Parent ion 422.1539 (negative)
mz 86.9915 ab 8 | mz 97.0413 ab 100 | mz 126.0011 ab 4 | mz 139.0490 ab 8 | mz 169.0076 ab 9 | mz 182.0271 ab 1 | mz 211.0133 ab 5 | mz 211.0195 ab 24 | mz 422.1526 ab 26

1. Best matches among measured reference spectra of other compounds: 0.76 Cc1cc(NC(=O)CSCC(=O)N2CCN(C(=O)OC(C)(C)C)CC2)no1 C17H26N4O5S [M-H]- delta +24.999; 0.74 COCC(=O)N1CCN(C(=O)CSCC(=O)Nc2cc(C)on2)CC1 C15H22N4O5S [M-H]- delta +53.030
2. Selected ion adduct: [M-H]-
3. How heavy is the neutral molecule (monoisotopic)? 423.1617
4. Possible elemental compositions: C23H25N3O3S (-1.1 ppm), C13H31FN3O7PS (+1.7 ppm), C10H30ClN9O3S2 (+2.4 ppm), C13H28F2N3O8P (+7.0 ppm), C12H25N9O6S (-8.7 ppm); 166 CHNOPSFCl formulas within 10 ppm
5. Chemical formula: C23H25N3O3S
6. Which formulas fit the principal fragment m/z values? 169.0076 C6H5N2O2S-, 126.0011 C5H4NOS-, 97.0413 C4H5N2O-, 86.9915 C3H3OS-
7. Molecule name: N-cyclopropyl-2-({[(5-methyl-1,2-oxazol-3-yl)carbamoyl]methyl}sulfanyl)-N-[1-(naphthalen-1-yl)ethyl]acetamide
8. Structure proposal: Cc1cc(NC(=O)CSCC(=O)N(C2CC2)C(C)c2cccc3ccccc23)no1
9. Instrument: Bruker timsTOF Pro 2
10. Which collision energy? 20 eV
11. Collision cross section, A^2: 196.2
